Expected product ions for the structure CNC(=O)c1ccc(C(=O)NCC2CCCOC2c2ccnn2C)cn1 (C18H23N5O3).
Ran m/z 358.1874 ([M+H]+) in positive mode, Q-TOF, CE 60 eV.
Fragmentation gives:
intense (above 30% of base peak): m/z 80.0501	94.0655	95.0608	106.0292	106.0656	108.0451	121.0764	122.0839	133.0764	135.0559	163.0505	167.1184
moderate (5-30%): m/z 78.0342	107.0615	119.0609	135.0918
